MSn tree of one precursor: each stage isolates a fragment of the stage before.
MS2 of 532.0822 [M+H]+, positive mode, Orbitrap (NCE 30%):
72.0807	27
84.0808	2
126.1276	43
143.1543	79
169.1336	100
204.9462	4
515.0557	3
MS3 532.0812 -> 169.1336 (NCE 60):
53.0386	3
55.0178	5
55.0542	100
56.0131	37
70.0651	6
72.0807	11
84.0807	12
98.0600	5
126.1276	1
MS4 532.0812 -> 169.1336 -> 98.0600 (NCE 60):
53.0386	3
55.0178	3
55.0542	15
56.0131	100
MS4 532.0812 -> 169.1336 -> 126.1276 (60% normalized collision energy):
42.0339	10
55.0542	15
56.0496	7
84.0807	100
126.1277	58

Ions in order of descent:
C20H25BrF2N5O3S+ -(C11H8BrF2N3O2S)-> C9H17N2O+ -(C4H9N)-> C5H8NO+
C20H25BrF2N5O3S+ -(C11H8BrF2N3O2S)-> C9H17N2O+ -(CHNO)-> C8H16N+
FORMULA	C20H24BrF2N5O3S
CLASS	Azoles / Thiazoles
SMILES	NC(=O)c1c(OCc2c(F)cc(Br)cc2F)nsc1NC(=O)NCCCCN1CCCC1
